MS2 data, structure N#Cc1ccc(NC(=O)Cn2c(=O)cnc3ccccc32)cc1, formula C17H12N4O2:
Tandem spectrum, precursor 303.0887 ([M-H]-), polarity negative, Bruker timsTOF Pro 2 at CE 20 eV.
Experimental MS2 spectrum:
strong (>30%): 159.056 303.088
medium (5-30%): 117.045 131.061 145.041 185.035
